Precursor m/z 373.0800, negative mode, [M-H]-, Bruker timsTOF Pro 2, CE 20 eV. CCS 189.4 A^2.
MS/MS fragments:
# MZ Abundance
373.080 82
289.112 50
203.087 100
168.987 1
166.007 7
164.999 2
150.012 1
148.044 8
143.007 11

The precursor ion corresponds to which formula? C16H19ClFN2O3S-
Peak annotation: 148.044 C5H10NO2S-; 143.007 C7H5ClF-
What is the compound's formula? C16H20ClFN2O3S
Index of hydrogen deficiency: 7
Structural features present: amide, sulfonamide, benzene ring, aryl fluoride, aryl chloride
Which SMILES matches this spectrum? O=C(Cc1c(F)cccc1Cl)N1CC(S(=O)(=O)NC2CCCC2)C1
